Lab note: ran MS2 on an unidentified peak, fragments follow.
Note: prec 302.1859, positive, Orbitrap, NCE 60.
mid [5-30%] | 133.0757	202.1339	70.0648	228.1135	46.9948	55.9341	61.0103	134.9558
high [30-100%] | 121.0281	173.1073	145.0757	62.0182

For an [M+H]+ ion, the uncharged species has mass 302.1859 - 1.0073 = 301.1786 Da.
Mass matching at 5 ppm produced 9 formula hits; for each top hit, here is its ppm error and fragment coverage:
C17H23N3O2 -1.3 ppm, 79%
C8H25FN7O2P -1.7 ppm, 47%
C10H20FN9O +3.8 ppm, 39%
Taking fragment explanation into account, C17H23N3O2 ranks highest (-1.3 ppm; RDBE 8).
Product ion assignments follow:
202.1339 C12H16N3+, loss of a Boc group, as isobutene + CO2 (C5H8O2)
173.1073 C11H13N2+, loss of C6H11NO2
145.0757 C9H9N2+, loss of C8H15NO2
133.0757 C8H9N2+, loss of C9H15NO2
70.0648 C4H8N+, loss of C13H16N2O2
All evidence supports C17H23N3O2 with the connectivity CC(C)(C)OC(=O)N1CCCC(c2nc3ccccc3[nH]2)C1.
